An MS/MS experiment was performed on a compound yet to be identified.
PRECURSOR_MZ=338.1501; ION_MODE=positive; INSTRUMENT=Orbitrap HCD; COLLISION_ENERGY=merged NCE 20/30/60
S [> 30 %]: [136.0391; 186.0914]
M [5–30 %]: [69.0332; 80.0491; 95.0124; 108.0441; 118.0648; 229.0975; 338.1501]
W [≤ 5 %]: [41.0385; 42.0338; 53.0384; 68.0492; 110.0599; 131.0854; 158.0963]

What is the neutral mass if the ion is [M+H]+? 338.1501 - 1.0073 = 337.1428 Da.
Against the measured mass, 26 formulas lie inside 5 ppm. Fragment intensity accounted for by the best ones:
C19H19N3O3 +0.5 ppm, 100%
C9H17F2N9O3 +1.7 ppm, 100%
C16H20FN3O4 -2.8 ppm, 100%
C14H20ClN7O +3.1 ppm, 100%
Rather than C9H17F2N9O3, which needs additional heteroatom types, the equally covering C19H19N3O3 is selected (+0.5 ppm, RDBE 12).
Formulas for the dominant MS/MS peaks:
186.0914 C12H12NO+, loss of C7H8N2O2
136.0391 C7H6NO2+, loss of C12H14N2O
118.0648 C8H8N+, loss of C11H12N2O3
108.0441 C6H6NO+, loss of C13H14N2O2
80.0491 C5H6N+, loss of C14H14N2O3
Record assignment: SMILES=c1(=O)ccc(C(=O)NCCc2coc(-c3ccc(C)cc3)n2)cn1C; formula=C19H19N3O3
